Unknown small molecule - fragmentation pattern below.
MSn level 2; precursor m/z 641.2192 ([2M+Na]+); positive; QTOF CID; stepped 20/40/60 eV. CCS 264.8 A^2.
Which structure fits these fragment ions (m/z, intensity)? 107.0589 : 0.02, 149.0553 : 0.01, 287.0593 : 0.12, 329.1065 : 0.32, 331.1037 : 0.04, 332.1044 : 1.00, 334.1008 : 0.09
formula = C14H19N3O3S
groups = sulfonamide; benzene ring
smiles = CCCc1ccc(S(=O)(=O)Nc2nnc(CCC)o2)cc1
name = 4-propyl-N-(5-propyl-1,3,4-oxadiazol-2-yl)benzene-1-sulfonamide
